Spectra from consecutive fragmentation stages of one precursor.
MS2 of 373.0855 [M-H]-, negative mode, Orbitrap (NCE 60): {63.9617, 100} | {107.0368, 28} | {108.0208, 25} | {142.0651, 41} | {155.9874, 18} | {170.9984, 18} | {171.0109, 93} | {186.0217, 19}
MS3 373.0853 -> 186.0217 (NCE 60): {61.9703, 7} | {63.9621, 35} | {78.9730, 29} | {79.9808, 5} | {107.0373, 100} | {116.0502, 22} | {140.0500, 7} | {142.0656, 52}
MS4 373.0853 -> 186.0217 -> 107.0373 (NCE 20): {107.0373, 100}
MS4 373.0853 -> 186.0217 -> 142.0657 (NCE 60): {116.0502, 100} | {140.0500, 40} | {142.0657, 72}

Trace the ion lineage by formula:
C18H17N2O5S- -(C11H9NO2)-> C7H8NO3S-
Which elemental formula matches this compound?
C18H18N2O5S
Identify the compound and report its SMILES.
COc1ccc(S(=O)(=O)NC(Cc2c[nH]c3ccccc23)C(=O)O)cc1
